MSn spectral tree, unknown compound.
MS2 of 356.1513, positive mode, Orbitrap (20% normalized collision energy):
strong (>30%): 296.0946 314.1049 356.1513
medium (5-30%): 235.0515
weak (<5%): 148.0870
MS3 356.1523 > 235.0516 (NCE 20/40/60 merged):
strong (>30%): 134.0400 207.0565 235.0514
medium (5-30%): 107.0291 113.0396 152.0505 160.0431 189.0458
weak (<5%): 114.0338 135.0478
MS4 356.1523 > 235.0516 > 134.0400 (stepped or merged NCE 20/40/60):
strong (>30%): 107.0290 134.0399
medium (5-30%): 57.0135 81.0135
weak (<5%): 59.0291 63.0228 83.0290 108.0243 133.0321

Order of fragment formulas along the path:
C18H19FN5O2+ -(C4H12FN3)-> C14H7N2O2+
Adduct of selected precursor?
[M+H]+
What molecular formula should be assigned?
C18H18FN5O2
Any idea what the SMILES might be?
CC(C)N(C(=O)c1nn(-c2ccc(F)cc2)ccc1=O)c1cnn(C)c1
